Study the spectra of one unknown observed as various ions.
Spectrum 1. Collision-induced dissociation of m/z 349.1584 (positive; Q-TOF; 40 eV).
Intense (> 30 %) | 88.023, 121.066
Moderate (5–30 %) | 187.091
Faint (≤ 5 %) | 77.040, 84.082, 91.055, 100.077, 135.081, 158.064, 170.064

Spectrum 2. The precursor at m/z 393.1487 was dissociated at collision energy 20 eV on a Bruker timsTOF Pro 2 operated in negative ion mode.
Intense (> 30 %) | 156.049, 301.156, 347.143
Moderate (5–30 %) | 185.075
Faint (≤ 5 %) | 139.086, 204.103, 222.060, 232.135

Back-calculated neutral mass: 348.1511 from 349.1584 as [M+H]+; 348.1505 from 393.1487 as [M+HCOO]-.
- Which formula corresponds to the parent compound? C18H24N2O3S
- Major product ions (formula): from the [M+H]+ precursor, 187.091 C8H15N2OS+; 170.064 C8H12NOS+; 121.066 C8H9O+; 100.077 C5H10NO+; 88.023 C3H6NS+
- Connectivity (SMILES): C1CC1CNC(=O)C1CSCN1C(=O)CCc1ccc(OC)cc1
